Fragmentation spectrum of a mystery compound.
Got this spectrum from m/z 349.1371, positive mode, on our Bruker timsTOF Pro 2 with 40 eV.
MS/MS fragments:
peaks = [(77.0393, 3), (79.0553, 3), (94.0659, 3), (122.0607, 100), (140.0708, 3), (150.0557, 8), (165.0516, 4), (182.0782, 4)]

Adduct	[M+H]+
Neutral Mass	348.1285
Precursor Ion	C18H19F2N2O3+
Fragments	182.0782 C10H10F2N+; 165.0516 C10H7F2+
Formula	C18H18F2N2O3
Rdbe	10
Groups	amide; alcohol; methoxy; benzene ring; pyridine; pyrrolidine; aryl fluoride
Smiles	c1(F)ccc(C2CC(O)CN2C(=O)Cc2cccc(OC)n2)cc1F
Name	1-[2-(3,4-difluorophenyl)-4-hydroxypyrrolidin-1-yl]-2-(6-methoxypyridin-2-yl)ethan-1-one
